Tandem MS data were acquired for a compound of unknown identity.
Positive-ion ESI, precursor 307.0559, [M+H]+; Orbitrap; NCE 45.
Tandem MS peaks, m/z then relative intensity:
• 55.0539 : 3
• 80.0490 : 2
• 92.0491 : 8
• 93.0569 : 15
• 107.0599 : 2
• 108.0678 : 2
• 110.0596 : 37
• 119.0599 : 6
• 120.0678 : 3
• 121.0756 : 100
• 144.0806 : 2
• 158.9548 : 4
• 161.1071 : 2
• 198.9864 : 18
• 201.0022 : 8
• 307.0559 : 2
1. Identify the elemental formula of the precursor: C13H16BrN4+
2. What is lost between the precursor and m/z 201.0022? C6H6N2
3. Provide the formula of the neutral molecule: C13H15BrN4
4. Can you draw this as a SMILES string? Brc1cnn(CC2CN(Cc3ccccn3)C2)c1
